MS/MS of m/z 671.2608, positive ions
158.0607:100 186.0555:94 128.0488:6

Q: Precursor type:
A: [2M+H]+
Q: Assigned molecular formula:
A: C19H17N3O3
Q: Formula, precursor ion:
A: C38H35N6O6+
Q: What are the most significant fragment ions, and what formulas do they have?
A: 186.0555 C11H8NO2+; 158.0607 C10H8NO+; 128.0488 C9H6N+
Q: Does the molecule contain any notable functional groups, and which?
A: amide, benzene ring, pyridine
Q: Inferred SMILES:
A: CNC(=O)c1cccc(NC(=O)Cn2ccc3ccccc3c2=O)c1
Q: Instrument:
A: Bruker timsTOF Pro 2
Q: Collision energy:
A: 60 eV
Q: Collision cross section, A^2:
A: 246.9
